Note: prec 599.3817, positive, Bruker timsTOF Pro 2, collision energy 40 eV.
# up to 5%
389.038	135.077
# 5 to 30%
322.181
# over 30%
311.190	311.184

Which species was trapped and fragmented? [2M+Na]+. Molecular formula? C16H24N4O. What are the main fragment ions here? 311.184 C16H24N4NaO+. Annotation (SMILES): O=C(CCCn1cncn1)NC1CC2CC1C1CCCC21.
